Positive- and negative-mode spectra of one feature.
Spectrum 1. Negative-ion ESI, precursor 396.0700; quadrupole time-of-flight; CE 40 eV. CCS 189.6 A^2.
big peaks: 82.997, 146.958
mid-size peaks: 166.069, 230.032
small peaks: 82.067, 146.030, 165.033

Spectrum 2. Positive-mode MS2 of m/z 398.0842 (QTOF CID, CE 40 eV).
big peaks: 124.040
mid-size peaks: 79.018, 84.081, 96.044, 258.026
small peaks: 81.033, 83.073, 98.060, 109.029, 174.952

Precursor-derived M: 397.0773 from 396.0700 as [M-H]-, 397.0769 from 398.0842 as [M+H]+.
FORMULA: C16H19N3O5S2
FRAGMENTS: from the [M-H]- precursor, 230.032 C9H12NO2S2-, 146.958 C4H3O2S2-, 82.997 C4H3S-, 82.067 C5H8N-
SMILES: NC(=O)c1ccc(CNC(=O)c2sccc2S(=O)(=O)N2CCCCC2)o1
NAME: 5-({[3-(piperidine-1-sulfonyl)thiophen-2-yl]formamido}methyl)furan-2-carboxamide
